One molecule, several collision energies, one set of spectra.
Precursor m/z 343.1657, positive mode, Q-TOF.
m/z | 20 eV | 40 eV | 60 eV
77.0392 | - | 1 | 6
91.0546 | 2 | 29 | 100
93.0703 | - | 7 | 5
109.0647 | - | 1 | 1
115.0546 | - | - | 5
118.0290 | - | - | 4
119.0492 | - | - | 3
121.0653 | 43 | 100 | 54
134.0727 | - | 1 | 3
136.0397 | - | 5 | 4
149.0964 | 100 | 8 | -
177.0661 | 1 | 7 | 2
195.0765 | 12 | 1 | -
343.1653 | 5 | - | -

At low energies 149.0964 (C10H13O+) dominates the spectrum; 91.0546 (C7H7+) does so at high energies.
{"adduct": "[M+H]+", "fragments": "195.0765 C9H11N2O3+, 149.0964 C10H13O+, 121.0653 C8H9O+, 91.0546 C7H7+", "formula": "C19H22N2O4", "smiles": "COc1ccccc1CC(C)N(C)C(=O)c1ccc(C(=O)O)c(C)n1"}
